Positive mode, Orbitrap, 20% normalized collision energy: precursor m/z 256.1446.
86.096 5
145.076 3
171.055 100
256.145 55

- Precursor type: [M+H]+
- Neutral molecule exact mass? 255.1372
- Candidate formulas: C7H19ClFN7 (-0.5 ppm), C15H17N3O (+0.6 ppm), C7H21N5O3S (+3.2 ppm), C12H18FN3O2 (-3.8 ppm)
- Which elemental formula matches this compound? C15H17N3O
- Write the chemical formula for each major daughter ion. 171.055 C10H7N2O+, 86.096 C5H12N+
- Please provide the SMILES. O=C(Nc1cnc2ccccc2c1)NC1CCCC1
